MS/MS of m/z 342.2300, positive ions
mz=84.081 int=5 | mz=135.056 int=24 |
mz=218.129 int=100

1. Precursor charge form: [M+H]+
2. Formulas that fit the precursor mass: C18H32ClN3O (-2.0 ppm), C19H27N5O (+3.4 ppm), C16H33F2NO2S (+8.0 ppm); 17 CHNOPSFCl formulas within 10 ppm
3. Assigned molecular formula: C19H27N5O
4. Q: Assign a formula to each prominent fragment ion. 218.129 C12H16N3O+; 135.056 C7H7N2O+; 84.081 C5H10N+
5. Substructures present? amide; pyrrolidine; pyrazole
6. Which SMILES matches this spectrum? CC(C)(C)n1nc(C2CC2)cc1C(=O)N1CCCC1Cn1cccn1
7. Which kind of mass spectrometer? Bruker timsTOF Pro 2
8. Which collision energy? 40 eV
